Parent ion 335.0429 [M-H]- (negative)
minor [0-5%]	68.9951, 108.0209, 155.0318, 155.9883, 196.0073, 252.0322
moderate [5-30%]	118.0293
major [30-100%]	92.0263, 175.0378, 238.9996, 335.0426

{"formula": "C11H11F3N4O3S", "smiles": "n1nc(C)c(NS(=O)(=O)c2ccc(OCC(F)(F)F)cc2)[nH]1", "instrument": "Bruker timsTOF Pro 2", "collision_energy": "stepped 20/40/60 eV", "ccs": "181.3"}
